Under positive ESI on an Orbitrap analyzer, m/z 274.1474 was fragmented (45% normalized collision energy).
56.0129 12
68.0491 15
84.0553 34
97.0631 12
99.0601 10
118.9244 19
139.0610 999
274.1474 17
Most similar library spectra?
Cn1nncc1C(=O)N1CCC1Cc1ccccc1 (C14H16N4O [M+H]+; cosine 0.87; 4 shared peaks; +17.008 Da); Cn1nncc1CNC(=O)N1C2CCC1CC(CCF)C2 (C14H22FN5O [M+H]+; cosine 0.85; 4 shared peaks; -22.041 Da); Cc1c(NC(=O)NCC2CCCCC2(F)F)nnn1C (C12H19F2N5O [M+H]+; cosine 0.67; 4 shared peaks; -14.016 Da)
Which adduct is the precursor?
[M+H]+
Proposed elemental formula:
C11H17F2N5O
Product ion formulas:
139.0610 C5H7N4O+; 84.0553 C3H6N3+
Structure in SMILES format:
C1(F)(F)CCC(NC(=O)NCc2cnnn2C)CC1
